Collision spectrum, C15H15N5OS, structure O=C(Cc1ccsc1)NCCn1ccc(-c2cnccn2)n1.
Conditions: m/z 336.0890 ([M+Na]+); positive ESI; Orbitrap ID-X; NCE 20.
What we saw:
            peak              m/z    Intensity (%)
               1         336.0890              100
               2         234.0585               41
               3         197.9743               15
               4         125.0053               20
